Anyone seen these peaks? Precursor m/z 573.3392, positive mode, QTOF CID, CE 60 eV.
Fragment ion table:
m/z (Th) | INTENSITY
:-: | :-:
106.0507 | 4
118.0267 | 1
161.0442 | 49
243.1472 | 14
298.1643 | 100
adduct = [2M+Na]+
neutral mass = 275.1746
formula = C14H21N5O
fragments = 298.1643 C14H21N5NaO+, 161.0442 C5H6N4NaO+, 106.0507 C4H7N2Na+
rdbe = 7
smiles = Cc1c(NC(=O)N2CC3C4CCC(C4)C3C2)nnn1C
